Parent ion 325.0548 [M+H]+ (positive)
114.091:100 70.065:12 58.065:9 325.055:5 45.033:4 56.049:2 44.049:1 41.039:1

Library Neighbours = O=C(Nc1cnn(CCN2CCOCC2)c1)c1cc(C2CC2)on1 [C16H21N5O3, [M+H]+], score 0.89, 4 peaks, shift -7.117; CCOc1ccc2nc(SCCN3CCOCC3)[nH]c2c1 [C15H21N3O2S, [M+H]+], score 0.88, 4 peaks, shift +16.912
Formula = C14H17BrN2O2
Fragments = 114.091 C6H12NO+, 70.065 C4H8N+, 58.065 C3H8N+, 45.033 C2H5O+
Smiles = OCCN(CCc1nc2cc(Br)ccc2o1)C1CC1
Instrument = Orbitrap ID-X
Collision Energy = merged NCE 15/20/60
